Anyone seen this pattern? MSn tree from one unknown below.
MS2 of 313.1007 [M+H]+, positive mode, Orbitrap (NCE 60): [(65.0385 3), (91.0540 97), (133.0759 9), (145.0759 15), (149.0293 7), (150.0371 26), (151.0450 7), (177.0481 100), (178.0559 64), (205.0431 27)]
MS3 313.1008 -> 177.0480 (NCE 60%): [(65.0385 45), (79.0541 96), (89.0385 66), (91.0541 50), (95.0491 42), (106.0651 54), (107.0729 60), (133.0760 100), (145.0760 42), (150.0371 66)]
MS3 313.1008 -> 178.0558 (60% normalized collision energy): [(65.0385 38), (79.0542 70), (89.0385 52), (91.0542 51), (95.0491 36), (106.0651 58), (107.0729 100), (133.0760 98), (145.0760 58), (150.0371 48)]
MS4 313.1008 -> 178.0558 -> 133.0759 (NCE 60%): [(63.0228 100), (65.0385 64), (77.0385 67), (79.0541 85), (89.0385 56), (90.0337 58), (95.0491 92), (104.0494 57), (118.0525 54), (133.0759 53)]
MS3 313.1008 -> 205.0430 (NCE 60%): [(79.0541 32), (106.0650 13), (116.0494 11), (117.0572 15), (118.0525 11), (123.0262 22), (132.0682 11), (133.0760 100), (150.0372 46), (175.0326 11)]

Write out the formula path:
C17H17N2O2S+ -(C8H8O2)-> C9H9N2S+
C17H17N2O2S+ -(C8H7O2)-> C9H10N2S+ -(CHS)-> C8H9N2+
C17H17N2O2S+ -(C7H8O)-> C10H9N2OS+
{"formula": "C17H16N2O2S", "smiles": "Cc1cc(C)c2c(N)c(C(=O)OCc3ccccc3)sc2n1"}
